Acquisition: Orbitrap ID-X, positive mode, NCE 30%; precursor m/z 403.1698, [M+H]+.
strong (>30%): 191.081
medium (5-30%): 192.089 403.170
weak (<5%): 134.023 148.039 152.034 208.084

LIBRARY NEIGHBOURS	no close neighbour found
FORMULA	C21H26N2O4S
FRAGMENTS	192.089 C10H12N2O2+, 191.081 C10H11N2O2+
SMILES	Cc1c(C)c(C)c(S(=O)(=O)Nc2ccc3c(c2)C(=O)N(C)CCO3)c(C)c1C
